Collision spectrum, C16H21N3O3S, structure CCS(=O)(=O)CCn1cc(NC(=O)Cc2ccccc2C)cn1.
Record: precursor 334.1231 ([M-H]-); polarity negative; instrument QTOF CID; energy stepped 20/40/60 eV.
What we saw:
x:105.071 rel_int:14 ion:C8H9-
x:108.020 rel_int:76 ion:C4H2N3O-
x:214.098 rel_int:100 ion:C12H12N3O-
x:334.124 rel_int:32 ion:C16H20N3O3S-
